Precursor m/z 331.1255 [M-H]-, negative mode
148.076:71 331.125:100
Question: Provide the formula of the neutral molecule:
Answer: C18H18F2N2O2
Question: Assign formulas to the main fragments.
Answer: 148.076 C9H10NO-
Question: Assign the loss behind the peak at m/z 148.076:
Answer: C9H7F2NO
Question: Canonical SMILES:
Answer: Fc1c(F)cccc1CCNC(=O)c1cc(=O)[nH]c2c1CCCC2
Question: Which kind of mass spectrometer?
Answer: Orbitrap ID-X
Question: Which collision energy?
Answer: 30% (normalized)
